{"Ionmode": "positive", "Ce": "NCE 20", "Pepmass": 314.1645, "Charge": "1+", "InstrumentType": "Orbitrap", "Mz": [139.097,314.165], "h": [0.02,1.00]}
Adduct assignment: [M+H]+. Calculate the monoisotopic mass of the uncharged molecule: 313.1572. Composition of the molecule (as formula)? C13H23N5O2S. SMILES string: CCCS(=O)(=O)N1CCN(c2cc(N(C)C)cnn2)CC1.
